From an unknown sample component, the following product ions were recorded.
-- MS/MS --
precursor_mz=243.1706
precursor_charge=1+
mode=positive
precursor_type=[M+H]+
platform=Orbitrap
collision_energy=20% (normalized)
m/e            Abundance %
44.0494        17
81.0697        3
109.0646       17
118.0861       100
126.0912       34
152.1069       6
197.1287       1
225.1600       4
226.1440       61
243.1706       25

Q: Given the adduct [M+H]+, what is the neutral mass? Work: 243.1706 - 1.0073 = 242.1633 Da.
C12H22N2O3 is the only composition matching at 5 ppm (delta +1.2 ppm, RDBE 3).
Going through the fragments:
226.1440 C12H20NO3+, loss of ammonia (H3N)
225.1600 C12H21N2O2+, loss of water (H2O)
152.1069 C9H14NO+, loss of C3H9NO2
126.0912 C7H12NO+, loss of C5H11NO2
118.0861 C5H12NO2+, loss of C7H11NO
109.0646 C7H9O+, loss of C5H14N2O2
81.0697 C6H9+, loss of C6H14N2O3
44.0494 C2H6N+, loss of C10H17NO3
Putative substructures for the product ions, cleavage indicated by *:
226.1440 *CC1CCCC1C(=O)NC(C)C(=O)OCC
152.1069 *CC1CCCC1C(=O)NC(*)C
126.0912 *C(=O)C1CCCC1CN
118.0861 *NC(C)C(=O)OCC
This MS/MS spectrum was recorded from CCOC(=O)C(C)NC(=O)C1CCCC1CN, which has the formula C12H22N2O3.
